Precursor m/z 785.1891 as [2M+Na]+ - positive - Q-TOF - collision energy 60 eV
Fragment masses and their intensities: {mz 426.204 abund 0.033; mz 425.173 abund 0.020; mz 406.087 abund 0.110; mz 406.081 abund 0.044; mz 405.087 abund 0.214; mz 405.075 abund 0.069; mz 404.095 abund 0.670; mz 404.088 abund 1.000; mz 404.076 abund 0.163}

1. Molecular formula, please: C16H19N3O6S
